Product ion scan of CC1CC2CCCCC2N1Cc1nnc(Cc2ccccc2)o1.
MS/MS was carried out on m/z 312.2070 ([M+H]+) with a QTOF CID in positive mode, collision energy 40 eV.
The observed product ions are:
        mz  abundance
   81.0699          5
  109.1015          8
  123.1173          3
  152.1441        100
